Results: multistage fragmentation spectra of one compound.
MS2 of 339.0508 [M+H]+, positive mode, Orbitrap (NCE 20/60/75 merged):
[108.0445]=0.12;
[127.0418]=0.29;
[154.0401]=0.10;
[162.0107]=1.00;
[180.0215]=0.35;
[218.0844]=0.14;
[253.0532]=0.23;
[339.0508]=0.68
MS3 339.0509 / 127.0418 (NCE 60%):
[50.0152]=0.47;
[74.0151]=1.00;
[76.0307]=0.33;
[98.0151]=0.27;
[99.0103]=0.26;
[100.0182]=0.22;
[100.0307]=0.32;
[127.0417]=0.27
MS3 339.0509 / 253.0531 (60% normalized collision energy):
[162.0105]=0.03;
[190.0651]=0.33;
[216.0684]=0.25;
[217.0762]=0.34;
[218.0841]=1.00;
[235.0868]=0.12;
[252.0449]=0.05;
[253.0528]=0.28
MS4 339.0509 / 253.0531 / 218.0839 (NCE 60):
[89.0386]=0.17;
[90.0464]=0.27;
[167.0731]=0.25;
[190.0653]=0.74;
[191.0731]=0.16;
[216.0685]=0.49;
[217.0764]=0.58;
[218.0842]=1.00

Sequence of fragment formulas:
C16H11ClF3N2O+, minus C7H6ClF3NO gives C9H5N+
C16H11ClF3N2O+, minus CHF3O gives C15H10ClN2+, minus Cl gives C15H10N2+
1. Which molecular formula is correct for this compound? C16H10ClF3N2O
2. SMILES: FC(F)(F)Oc1ccc(Nc2ccc3cccc(Cl)c3n2)cc1
